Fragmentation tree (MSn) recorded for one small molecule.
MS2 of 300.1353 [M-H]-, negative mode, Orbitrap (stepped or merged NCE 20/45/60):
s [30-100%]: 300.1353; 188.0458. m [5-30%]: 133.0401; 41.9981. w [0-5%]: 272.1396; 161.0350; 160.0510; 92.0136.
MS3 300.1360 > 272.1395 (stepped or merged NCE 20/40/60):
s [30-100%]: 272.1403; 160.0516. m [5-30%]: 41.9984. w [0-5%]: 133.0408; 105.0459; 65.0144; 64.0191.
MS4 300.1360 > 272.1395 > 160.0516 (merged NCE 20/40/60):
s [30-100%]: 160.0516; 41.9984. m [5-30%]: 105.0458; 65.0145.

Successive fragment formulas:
C16H18N3O3- -(CO)-> C15H18N3O2- -(C7H12O)-> C8H6N3O-
Based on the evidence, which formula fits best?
C16H19N3O3
In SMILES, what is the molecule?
O=C(c1cc(-c2ccoc2)n[nH]1)N1CC(C2CCOCC2)C1
